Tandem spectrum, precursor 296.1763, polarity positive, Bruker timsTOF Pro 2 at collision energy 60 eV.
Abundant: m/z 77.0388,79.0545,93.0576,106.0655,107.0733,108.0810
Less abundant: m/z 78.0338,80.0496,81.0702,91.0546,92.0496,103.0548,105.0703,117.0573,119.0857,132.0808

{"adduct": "[M+H]+", "formula": "C18H21N3O", "groups": "lactam; tertiary amine; benzene ring; pyridine; piperazine", "smiles": "Cc1cncc(CN2CCNC(=O)C2c2ccccc2C)c1", "name": "3-(2-methylphenyl)-4-[(5-methylpyridin-3-yl)methyl]piperazin-2-one"}
